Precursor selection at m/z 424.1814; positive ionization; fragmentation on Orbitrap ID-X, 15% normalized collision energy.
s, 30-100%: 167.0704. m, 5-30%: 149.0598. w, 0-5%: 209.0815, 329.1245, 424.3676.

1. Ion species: [M+NH4]+
2. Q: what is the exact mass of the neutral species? 406.1475
3. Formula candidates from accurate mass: C13H31ClN4O4S2 (+0.1 ppm), C17H26O11 (+0.2 ppm), C21H27ClN2O2S (-1.5 ppm), C18H28ClFN2O3S (-4.3 ppm); 77 CHNOPSFCl formulas within 5 ppm
4. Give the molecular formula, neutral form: C17H26O11
5. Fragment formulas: 329.1245 C15H21O8+; 209.0815 C11H13O4+; 167.0704 C9H11O3+; 149.0598 C9H9O2+
6. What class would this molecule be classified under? Prenol lipids / Terpene glycosides
7. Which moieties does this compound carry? ester; alcohol; glycoside
8. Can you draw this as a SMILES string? OC1C(CO)OC(OC2OC=CC3(O)C(O)CC(C)(OC(C)=O)C23)C(O)C1O
9. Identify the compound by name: 8-O-Acetylharpagide
10. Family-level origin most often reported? Lamiaceae
